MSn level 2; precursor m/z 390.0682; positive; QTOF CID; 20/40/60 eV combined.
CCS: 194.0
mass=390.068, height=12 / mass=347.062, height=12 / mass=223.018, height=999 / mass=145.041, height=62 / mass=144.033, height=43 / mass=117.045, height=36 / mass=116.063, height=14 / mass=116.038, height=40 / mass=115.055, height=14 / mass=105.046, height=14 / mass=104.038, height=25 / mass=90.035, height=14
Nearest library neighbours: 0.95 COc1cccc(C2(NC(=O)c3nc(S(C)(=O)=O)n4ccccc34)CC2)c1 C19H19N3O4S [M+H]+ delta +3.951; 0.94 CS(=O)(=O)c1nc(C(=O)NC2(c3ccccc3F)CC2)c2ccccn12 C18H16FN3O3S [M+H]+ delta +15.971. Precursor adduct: [M+H]+. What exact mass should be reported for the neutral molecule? 389.0601. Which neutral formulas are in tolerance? C18H16ClN3O3S (+2.1 ppm), C16H13ClFN7S (-4.2 ppm), C29H8FN (-8.1 ppm), C13H21Cl2NO8 (-9.0 ppm); 182 CHNOPSFCl formulas within 10 ppm. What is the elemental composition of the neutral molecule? C18H16ClN3O3S. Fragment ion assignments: 145.041 C8H5N2O+, 117.045 C7H5N2+. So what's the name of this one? N-[1-(3-chlorophenyl)cyclopropyl]-3-methanesulfonylimidazo[1,5-a]pyridine-1-carboxamide. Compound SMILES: CS(=O)(=O)c1nc(C(=O)NC2(c3cccc(Cl)c3)CC2)c2ccccn12.
